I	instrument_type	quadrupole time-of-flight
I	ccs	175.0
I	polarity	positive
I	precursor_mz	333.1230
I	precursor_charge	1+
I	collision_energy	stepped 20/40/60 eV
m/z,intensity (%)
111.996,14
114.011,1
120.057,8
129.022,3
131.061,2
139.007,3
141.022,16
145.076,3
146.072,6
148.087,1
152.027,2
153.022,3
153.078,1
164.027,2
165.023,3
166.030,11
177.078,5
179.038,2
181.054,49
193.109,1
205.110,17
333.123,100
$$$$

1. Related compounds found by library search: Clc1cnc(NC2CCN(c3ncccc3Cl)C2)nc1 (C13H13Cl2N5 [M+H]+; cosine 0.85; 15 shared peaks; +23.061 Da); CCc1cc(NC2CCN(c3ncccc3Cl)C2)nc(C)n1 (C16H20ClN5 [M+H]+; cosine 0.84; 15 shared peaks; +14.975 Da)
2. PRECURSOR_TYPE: [M+H]+
3. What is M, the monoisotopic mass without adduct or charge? 332.1152
4. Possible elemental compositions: C15H17ClN6O (+1.5 ppm), C13H21FN4OS2 (+4.9 ppm), C11H21N6O2PS (-8.2 ppm); 76 CHNOPSFCl formulas within 10 ppm
5. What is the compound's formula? C15H17ClN6O
6. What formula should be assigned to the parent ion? C15H18ClN6O+
7. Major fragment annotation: 181.054 C9H10ClN2+; 141.022 C6H6ClN2+; 111.996 C5H3ClN+
8. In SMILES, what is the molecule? CNC(=O)c1ccc(NC2CCN(c3ncccc3Cl)C2)nn1
